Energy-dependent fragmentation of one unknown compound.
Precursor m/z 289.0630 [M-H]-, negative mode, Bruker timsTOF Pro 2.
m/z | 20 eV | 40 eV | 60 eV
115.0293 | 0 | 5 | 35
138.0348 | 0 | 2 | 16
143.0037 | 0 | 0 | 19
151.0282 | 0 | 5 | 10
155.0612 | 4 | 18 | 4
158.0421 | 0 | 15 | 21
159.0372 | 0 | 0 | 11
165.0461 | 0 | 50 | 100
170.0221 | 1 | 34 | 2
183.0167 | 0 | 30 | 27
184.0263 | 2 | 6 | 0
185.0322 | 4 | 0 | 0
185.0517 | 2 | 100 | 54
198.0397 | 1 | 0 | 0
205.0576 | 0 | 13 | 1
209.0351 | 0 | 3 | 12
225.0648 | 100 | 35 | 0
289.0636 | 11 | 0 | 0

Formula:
C12H13F3N2OS
Can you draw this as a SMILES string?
CC(CNc1cc(C#N)ccc1C(F)(F)F)S(C)=O
